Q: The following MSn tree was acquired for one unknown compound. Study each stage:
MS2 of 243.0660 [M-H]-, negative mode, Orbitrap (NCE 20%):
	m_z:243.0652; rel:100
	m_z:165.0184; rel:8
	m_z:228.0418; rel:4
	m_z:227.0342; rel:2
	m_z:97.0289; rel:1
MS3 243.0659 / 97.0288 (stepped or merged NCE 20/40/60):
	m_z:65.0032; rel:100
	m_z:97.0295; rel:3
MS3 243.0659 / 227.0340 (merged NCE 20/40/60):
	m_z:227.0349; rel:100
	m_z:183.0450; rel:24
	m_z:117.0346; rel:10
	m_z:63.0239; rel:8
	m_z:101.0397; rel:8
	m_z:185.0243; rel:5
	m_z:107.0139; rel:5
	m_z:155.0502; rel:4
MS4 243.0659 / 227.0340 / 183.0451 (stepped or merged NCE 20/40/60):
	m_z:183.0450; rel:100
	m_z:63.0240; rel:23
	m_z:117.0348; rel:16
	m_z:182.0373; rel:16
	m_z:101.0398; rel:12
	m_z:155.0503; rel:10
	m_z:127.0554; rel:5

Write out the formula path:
C14H11O4-, minus C9H6O2 gives C5H5O2-
C14H11O4-, minus CH4 gives C13H7O4-, minus CO2 gives C12H7O2-
Molecular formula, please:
C14H12O4
Is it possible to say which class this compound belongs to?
Benzene and substituted derivatives
Natural-product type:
Polyketides > Phloroglucinols
Output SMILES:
c1(C(=O)c2c(O)cc(OC)cc2O)ccccc1
Exam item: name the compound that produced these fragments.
Cotoin
It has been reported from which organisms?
Garcinia virgata
